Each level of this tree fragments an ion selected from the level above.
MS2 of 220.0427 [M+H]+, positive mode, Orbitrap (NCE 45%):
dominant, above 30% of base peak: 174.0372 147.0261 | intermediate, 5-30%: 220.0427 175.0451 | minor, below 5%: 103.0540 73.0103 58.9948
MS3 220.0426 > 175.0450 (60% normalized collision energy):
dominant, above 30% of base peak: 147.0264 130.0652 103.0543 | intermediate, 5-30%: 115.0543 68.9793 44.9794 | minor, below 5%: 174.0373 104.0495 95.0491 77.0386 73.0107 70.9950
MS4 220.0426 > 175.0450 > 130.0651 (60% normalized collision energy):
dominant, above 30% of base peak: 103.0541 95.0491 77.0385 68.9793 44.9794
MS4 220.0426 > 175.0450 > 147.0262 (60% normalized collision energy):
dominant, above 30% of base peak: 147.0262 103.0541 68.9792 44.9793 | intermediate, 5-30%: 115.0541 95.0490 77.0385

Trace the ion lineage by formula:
C11H10NO2S+ -(CHO2)-> C10H9NS+ -(CHS)-> C9H8N+
C11H10NO2S+ -(CHO2)-> C10H9NS+ -(CH2N)-> C9H7S+
Molecular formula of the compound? C11H9NO2S
Give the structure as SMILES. O=C(O)Cc1scnc1-c1ccccc1
